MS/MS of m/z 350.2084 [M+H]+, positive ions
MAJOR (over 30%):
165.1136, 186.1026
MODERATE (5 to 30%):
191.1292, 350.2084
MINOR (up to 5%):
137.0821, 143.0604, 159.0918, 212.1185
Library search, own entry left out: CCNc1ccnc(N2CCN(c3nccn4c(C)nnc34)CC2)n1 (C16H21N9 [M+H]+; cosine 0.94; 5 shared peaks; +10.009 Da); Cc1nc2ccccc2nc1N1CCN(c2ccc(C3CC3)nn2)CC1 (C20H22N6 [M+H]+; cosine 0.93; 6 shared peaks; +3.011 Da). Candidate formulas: C19H23N7 (-1.1 ppm), C16H32FN3S2 (-3.0 ppm), C16H29F2N3OS (+3.4 ppm); 12 CHNOPSFCl formulas within 5 ppm. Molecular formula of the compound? C19H23N7. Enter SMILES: N(CC)c1ccnc(N2CCN(c3nc4ccccc4nc3C)CC2)n1. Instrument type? Orbitrap ID-X. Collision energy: NCE 45.
